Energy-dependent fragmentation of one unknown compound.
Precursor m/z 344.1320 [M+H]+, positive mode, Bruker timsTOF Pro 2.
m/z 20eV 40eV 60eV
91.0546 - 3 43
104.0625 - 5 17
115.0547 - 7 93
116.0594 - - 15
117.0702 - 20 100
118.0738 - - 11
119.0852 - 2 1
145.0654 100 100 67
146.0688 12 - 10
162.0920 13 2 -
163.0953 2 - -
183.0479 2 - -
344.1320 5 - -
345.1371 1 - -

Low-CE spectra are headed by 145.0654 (C10H9O+); high-CE spectra are headed by 117.0702 (C9H9+).
Formula: C19H21NO3S
Smiles: CS(=O)(=O)CC(NC(=O)c1ccc2c(c1)CCC2)c1ccccc1
